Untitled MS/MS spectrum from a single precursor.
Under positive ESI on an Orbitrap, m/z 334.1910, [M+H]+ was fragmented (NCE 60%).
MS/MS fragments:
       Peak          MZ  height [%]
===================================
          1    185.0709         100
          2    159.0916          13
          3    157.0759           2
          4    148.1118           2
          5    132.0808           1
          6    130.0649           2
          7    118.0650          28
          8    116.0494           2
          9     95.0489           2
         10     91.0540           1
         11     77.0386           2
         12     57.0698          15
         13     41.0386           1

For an [M+H]+ ion, the uncharged species has mass 334.1910 - 1.0073 = 333.1837 Da.
The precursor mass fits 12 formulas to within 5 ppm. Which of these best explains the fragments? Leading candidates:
C21H23N3O -1.2 ppm, 100%
C13H25ClFN7 -2.0 ppm, 71%
C8H22F3N9O2 -3.4 ppm, 78%
C18H24FN3O2 -4.6 ppm, 100%
C9H26F2N7O2P -4.9 ppm, 78%
Candidate C21H23N3O preferred (-1.2 ppm, RDBE 12); candidates such as C18H24FN3O2 achieve the same coverage only with more heteroatom kinds.
Which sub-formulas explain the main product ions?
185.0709 C11H9N2O+, loss of C10H15N
159.0916 C10H11N2+, loss of C11H13NO
57.0698 C4H9+, loss of C17H15N3O; butyl cation
Likely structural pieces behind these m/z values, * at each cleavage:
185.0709 *C(=O)c1cnn(-c2ccccc2)c1C
159.0916 *c1cnn(-c2ccccc2)c1C
57.0698 *C(C)(C)C
Hence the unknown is Cc1c(C(=O)Nc2ccc(C(C)(C)C)cc2)cnn1-c1ccccc1, corresponding to C21H23N3O.
